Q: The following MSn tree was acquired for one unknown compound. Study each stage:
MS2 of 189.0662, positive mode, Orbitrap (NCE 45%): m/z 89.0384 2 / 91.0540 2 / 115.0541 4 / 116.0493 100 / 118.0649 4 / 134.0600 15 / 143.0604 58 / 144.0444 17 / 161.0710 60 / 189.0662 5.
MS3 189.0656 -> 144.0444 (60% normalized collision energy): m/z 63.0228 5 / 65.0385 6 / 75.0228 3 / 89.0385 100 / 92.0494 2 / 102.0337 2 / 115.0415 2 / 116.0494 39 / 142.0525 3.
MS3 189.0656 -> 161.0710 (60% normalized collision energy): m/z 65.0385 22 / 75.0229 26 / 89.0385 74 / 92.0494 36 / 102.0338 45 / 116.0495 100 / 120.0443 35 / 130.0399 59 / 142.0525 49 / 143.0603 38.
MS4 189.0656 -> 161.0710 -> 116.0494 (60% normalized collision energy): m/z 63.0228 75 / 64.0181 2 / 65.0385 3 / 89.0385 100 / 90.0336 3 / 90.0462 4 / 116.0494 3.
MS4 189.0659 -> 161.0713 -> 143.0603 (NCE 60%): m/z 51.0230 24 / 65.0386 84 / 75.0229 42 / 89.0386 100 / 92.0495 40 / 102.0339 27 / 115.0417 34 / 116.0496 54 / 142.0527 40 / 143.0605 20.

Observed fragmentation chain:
C10H9N2O2+ -(CH3NO)-> C9H6NO+
C10H9N2O2+ -(CO)-> C9H9N2O+ -(CH3NO)-> C8H6N+
C10H9N2O2+ -(CO)-> C9H9N2O+ -(H2O)-> C9H7N2+
adduct: [M+H]+
formula: C10H8N2O2
smiles: O=C(O)c1ccccc1-c1ncc[nH]1
name: 2-(1H-imidazol-2-yl)benzoic acid
